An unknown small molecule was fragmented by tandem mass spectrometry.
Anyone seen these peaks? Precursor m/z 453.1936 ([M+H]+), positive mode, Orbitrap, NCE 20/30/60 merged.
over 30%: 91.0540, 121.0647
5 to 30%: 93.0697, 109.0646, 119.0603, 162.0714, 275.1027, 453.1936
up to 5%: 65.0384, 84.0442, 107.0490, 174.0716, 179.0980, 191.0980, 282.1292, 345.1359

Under [M+H]+, neutral M equals 453.1936 - 1.0073 = 452.1863 Da.
Formula: C24H25FN4O4, +0.8 ppm, RDBE 14 (one of 109 candidates at 5 ppm).
Breaking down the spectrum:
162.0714 C10H9FN+, loss of C14H17N3O4
121.0647 C8H9O+, loss of C16H17FN4O3
109.0646 C7H9O+, loss of C17H17FN4O3
93.0697 C7H9+, loss of C17H17FN4O4
91.0540 C7H7+, loss of C17H19FN4O4; benzyl/tropylium
Likely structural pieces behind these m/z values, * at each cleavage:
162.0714 *CCc1c[nH]c2ccc(F)cc12
121.0647 *Cc1ccccc1OC
109.0646 *c1ccccc1OC
93.0697 *Cc1ccccc1*
The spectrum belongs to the C24H25FN4O4 compound COc1ccccc1CN1C(=O)NC(CCC(=O)NCCc2c[nH]c3ccc(F)cc23)C1=O.
